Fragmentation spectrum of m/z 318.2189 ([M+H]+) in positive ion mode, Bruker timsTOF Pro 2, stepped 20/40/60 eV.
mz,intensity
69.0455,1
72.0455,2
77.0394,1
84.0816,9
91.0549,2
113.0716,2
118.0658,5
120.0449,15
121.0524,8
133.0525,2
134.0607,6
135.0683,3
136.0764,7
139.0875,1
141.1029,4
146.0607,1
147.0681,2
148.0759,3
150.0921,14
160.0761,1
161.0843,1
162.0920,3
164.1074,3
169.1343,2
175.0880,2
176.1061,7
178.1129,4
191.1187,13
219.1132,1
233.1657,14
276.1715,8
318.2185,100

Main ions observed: 233.1657 C14H21N2O+; 191.1187 C11H15N2O+; 150.0921 C9H12NO+; 120.0449 C7H6NO+; 84.0816 C5H10N+
Q: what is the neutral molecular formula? C18H27N3O2
Molecular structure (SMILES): COc1ccccc1N1CCC(C)N(CC(=O)NC2CC2)CC1
